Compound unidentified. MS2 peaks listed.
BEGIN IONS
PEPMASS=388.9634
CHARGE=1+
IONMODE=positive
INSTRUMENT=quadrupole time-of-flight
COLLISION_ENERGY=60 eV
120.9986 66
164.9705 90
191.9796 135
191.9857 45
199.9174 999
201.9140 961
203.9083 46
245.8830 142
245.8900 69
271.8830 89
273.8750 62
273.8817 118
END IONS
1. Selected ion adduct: [M+H]+
2. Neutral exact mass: 387.9551
3. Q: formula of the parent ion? C13H14BrN2O3S2+
4. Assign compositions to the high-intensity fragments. 271.8830 C8H3BrNOS2+, 164.9705 C7H3NS2+
5. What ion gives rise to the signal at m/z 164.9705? C7H3NS2+
6. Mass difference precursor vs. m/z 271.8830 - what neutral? C5H11NO2
7. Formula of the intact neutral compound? C13H13BrN2O3S2
8. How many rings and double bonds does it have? 8
9. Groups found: amide, alcohol, thiophene, thiazole, aryl bromide
10. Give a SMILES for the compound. O=C(NC1(CO)CCOC1)c1csc(-c2ccc(Br)s2)n1
